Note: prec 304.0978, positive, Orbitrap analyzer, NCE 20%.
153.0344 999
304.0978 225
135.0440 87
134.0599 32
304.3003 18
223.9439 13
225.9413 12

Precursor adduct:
[M+H]+
Composition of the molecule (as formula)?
C16H14FNO4
Major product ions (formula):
153.0344 C8H6FO2+; 135.0440 C8H7O2+; 134.0599 C8H8NO+
Substructure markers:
135.0440 = methylenedioxybenzyl or methoxybenzoyl
Top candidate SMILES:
C(NC(=O)c1cc(F)ccc1OC)c1ccc(C(=O)O)cc1
